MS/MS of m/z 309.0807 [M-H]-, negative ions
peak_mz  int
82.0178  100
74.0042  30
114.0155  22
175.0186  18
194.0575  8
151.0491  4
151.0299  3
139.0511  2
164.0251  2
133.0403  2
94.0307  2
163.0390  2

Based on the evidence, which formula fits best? C13H12F2N4O3
Key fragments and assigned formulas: 194.0575 C8H8N3O3-; 114.0155 C5H2F2N-; 82.0178 C3H2N2O-; 74.0042 C5N-
Tentative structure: O=C(NC1COCC1Oc1cn[nH]c1)c1ncc(F)cc1F
Instrument: Bruker timsTOF Pro 2
Which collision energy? 40 eV
CCS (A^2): 165.9
